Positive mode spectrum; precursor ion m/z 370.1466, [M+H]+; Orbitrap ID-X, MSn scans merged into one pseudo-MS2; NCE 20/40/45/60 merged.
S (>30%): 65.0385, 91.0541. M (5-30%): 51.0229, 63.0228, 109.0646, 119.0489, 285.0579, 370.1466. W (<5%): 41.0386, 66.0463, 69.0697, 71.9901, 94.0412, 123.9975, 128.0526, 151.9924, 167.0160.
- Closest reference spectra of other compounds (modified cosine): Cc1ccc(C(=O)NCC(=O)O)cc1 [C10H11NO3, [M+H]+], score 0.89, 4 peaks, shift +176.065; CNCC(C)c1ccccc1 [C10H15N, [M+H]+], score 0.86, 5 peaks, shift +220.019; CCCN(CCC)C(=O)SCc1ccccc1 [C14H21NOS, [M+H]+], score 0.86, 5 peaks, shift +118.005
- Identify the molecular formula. C21H23NO3S
- Neutral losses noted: C5H11N (piperidine) to 285.0579
- Structure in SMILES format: COc1ccc(C(=S)N2CCCCC2)cc1OC(=O)c1cccc(C)c1
